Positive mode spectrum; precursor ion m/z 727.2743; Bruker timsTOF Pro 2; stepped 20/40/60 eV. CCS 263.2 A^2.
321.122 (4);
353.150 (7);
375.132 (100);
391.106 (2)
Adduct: [2M+Na]+
Formula: C20H20N2O4
Fragments: 375.132 C20H20N2NaO4+; 321.122 C17H18N2NaO3+
Groups: ester, amide, methoxy, benzene ring
Smiles: COC(=O)c1cccc(NC(=O)c2cccc(NC(=O)C3CC3C)c2)c1
